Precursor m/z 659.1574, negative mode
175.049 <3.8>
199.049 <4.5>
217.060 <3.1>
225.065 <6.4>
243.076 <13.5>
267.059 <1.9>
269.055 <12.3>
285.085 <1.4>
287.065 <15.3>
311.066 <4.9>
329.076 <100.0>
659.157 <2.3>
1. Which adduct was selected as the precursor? [2M-H]-
2. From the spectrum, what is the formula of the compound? C14H13F3N2O4
3. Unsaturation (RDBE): 8
4. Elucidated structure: CC(=O)Nc1ccc(C(F)(F)F)cc1NC(=O)C1CC1C(=O)O
5. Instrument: Bruker timsTOF Pro 2
6. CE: stepped 20/40/60 eV
7. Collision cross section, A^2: 240.0
